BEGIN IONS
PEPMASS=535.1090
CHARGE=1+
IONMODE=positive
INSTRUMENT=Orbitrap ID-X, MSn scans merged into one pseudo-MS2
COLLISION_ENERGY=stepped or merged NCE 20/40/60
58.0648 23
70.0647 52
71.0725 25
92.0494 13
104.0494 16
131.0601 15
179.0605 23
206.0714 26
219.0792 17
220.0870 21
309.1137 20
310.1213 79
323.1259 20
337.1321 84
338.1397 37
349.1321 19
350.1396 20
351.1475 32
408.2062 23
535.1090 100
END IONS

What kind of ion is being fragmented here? [M+H]+. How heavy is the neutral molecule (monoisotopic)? 534.1029. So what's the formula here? C25H23IN6. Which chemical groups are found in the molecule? tertiary amine; aniline nitrogen; benzene ring; piperazine; imidazole. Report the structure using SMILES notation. CN1CCN(c2ccc3nc(-c4ccc5nc(-c6ccccc6I)[nH]c5c4)[nH]c3c2)CC1. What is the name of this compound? ortho-iodoHoechst 33258.
